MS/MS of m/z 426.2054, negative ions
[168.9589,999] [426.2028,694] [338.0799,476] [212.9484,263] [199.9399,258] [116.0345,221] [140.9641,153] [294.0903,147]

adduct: [M+Cl]-
candidate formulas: C22H33NO5 (+0.3 ppm), C20H35F2NO2S (+0.9 ppm), C15H33N7O3S (-1.4 ppm), C13H32F3N7OS (+4.8 ppm); 18 CHNOPSFCl formulas within 5 ppm
formula: C22H33NO5
class: Naphthofurans
name: Berkedrimane A
smiles: C12=CCC3C(C)(C)CCC(OC(=O)C(NC(C)=O)C(C)C)C3(C)C1COC2=O
instrument: Orbitrap ID-X
collision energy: NCE 15/20/60 merged
